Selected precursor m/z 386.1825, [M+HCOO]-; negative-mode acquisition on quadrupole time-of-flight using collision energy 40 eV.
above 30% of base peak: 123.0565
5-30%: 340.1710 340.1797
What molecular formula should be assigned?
C18H23N5O2
Which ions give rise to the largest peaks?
340.1797 C18H22N5O2-; 123.0565 C6H7N2O-
Structure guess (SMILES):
CN1CCC(CNC(=O)c2cc(C(N)=O)cn2C)C1c1cccnc1
